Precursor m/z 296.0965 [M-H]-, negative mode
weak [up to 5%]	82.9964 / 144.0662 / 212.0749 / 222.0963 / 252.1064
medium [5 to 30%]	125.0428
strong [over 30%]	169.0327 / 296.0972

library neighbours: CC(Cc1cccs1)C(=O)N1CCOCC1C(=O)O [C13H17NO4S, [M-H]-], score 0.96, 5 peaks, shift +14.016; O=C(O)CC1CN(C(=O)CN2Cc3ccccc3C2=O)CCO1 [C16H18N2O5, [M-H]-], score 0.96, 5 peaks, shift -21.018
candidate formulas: C14H19NO4S (+1.0 ppm), C7H16F5N5S (-3.0 ppm), C15H15N5S (-3.5 ppm); 32 CHNOPSFCl formulas within 10 ppm
formula: C14H19NO4S
precursor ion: C14H18NO4S-
smiles: CC(Cc1cccs1)C(=O)N1CCOC(CC(=O)O)C1
instrument: Bruker timsTOF Pro 2
collision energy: 20/40/60 eV combined
ccs: 170.3
